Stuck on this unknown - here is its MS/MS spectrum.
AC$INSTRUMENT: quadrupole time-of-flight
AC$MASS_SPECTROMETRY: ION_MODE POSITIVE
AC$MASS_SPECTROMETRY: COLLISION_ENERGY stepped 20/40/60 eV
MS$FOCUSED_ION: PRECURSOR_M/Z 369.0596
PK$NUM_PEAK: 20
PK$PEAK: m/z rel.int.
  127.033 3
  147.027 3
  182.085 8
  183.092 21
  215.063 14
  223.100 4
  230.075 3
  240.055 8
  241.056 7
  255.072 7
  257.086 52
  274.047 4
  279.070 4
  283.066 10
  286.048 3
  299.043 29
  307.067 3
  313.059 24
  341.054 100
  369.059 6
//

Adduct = [M+H]+
Fragments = 283.066 C14H11N4OS+; 257.086 C13H13N4S+; 255.072 C13H11N4S+
Formula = C16H12N6OS2
Rdbe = 14
Smiles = c1ccccc1-c1nc(NC(=O)c2cnns2)sc1-c1nccn1C
Name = N-[5-(1-methyl-1H-imidazol-2-yl)-4-phenyl-1,3-thiazol-2-yl]-1,2,3-thiadiazole-5-carboxamide
